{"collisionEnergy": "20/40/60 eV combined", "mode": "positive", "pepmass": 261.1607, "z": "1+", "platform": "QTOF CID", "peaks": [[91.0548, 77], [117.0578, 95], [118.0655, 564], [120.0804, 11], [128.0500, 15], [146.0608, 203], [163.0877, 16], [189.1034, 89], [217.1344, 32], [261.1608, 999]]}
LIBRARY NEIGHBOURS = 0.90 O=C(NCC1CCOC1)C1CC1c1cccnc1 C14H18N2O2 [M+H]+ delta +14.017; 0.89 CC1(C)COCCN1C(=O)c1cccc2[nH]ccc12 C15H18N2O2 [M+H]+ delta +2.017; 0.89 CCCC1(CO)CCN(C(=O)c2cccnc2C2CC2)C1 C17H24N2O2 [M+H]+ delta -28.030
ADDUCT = [M+H]+
FORMULA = C15H20N2O2
PRECURSOR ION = C15H21N2O2+
SMILES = CC1(C)C(O)CC1NC(=O)C1CC1c1cccnc1
